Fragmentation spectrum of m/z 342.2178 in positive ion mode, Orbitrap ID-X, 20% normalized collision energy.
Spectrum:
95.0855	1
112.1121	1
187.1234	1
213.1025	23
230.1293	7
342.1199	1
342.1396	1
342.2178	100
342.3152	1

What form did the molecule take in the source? [M+H]+
Formula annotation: C20H27N3O2
Propose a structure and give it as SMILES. CCc1nc2ccc(C(=O)NC3CCC(CO)CC3)cc2nc1CC
